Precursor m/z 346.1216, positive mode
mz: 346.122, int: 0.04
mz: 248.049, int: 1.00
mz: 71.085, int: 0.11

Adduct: [M+H]+
Formula: C17H19N3O3S
Fragments: 248.049 C11H10N3O2S+; 71.085 C5H11+
Groups: amide; lactam; benzene ring; thiazole
Smiles: CCC(CC)C(=O)Nc1nc(-c2ccc3c(c2)NC(=O)CO3)cs1
Instrument: Orbitrap ID-X
Collision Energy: NCE 30%
